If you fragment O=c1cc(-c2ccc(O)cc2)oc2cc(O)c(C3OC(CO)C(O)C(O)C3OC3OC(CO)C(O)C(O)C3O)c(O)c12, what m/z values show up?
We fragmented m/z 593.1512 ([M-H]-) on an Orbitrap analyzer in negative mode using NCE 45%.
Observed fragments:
59.013:45 71.013:20 89.024:17 101.024:16 113.024:7 119.034:5 282.052:4 293.045:100 311.055:10 323.055:7 341.066:5 413.087:8
